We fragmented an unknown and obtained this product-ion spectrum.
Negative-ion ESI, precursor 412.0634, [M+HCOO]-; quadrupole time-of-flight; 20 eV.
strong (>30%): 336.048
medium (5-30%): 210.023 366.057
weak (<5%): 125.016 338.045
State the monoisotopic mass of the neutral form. 367.0645
What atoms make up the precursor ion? C18H19ClNO6S-
Fragment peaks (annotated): 366.057 C17H17ClNO4S-; 336.048 C16H15ClNO3S-; 210.023 C9H8NO3S-; 125.016 C7H6Cl-
Assignment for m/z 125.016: C7H6Cl-
From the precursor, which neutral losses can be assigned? CH2O2 (formic acid from the adduct) to 366.057
Formula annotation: C17H18ClNO4S
DBE: 9
Groups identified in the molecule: amide, sulfone, alcohol, benzene ring, aryl chloride
Structure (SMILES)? S(=O)(=O)(CCO)c1ccc(CNC(=O)Cc2ccccc2Cl)cc1
